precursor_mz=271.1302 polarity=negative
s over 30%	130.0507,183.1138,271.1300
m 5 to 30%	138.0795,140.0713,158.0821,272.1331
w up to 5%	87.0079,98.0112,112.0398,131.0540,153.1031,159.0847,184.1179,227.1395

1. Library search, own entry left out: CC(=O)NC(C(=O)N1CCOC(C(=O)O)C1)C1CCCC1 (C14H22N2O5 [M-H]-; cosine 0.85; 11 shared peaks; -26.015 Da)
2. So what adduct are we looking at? [M-H]-
3. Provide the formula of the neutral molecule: C12H20N2O5
4. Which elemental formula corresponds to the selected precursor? C12H19N2O5-
5. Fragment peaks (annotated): 183.1138 C9H15N2O2-, 158.0821 C7H12NO3-, 140.0713 C7H10NO2-, 138.0795 C7H10N2O-, 130.0507 C5H8NO3-
6. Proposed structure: CC(C)(C)C(=O)NCC(=O)N1CCOC(C(=O)O)C1
7. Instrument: Bruker timsTOF Pro 2
8. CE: 20/40/60 eV combined
9. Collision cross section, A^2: 162.8
